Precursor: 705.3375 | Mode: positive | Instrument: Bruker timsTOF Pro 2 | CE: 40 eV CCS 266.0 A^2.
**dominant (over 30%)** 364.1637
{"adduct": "[2M+Na]+", "formula": "C19H23N3O3", "precursor_ion": "C38H46N6NaO6+"}
